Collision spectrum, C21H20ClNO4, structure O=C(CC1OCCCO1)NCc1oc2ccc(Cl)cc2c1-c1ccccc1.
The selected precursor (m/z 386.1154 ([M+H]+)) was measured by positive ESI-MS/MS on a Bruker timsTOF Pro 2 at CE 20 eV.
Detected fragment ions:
241.042 100
129.055 10
158.082 5
178.078 3
115.076 3
CCS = 196.0
